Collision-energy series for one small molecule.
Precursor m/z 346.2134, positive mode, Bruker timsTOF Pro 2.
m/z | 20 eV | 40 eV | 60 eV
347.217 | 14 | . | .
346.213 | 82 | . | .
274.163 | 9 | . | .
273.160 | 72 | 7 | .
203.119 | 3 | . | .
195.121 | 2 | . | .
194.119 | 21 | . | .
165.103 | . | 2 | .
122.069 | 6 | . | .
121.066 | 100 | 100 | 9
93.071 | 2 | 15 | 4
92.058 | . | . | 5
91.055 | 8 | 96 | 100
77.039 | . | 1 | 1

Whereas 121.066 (C8H9O+) is the most intense fragment under gentle conditions, 91.055 (C7H7+) prevails under harsh ones.
{"adduct": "[M+H]+", "fragments": "194.119 C11H16NO2+; 121.066 C8H9O+; 93.071 C7H9+; 91.055 C7H7+", "formula": "C19H27N3O3", "smiles": "COc1ccccc1CN(CCO)CC1CCOC1c1ccnn1C"}
